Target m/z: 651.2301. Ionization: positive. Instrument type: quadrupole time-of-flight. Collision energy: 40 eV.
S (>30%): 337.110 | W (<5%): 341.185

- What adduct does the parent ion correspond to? [2M+Na]+
- Which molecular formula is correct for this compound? C16H18N4OS
- Which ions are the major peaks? 337.110 C16H18N4NaOS+
